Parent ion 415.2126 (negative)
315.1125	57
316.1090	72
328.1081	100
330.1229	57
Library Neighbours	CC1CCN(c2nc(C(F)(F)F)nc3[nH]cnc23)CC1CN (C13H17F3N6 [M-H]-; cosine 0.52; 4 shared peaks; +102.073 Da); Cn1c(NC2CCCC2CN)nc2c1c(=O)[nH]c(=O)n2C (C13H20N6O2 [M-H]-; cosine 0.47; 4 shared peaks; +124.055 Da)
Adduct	[M-H]-
Formula	C25H28N4O2
Smiles	COc1ccc(NC(=O)c2ccc(-c3ccncc3)c(C)c2)cc1N1CCN(C)CC1
Instrument	Orbitrap ID-X
Collision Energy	60% (normalized)
